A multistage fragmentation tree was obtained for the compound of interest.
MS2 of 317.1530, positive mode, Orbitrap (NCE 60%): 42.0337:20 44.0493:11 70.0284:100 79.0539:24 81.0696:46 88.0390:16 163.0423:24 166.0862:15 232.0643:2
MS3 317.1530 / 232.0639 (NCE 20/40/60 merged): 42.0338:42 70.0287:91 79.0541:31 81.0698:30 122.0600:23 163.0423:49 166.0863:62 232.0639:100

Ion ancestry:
C14H25N2O4S+, minus C5H11N gives C9H14NO4S+
- Adduct: [M+H]+
- Neutral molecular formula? C14H24N2O4S
- Can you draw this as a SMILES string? CC(C)=CCNC(=O)N1CCOC2(CCS(=O)(=O)CC2)C1
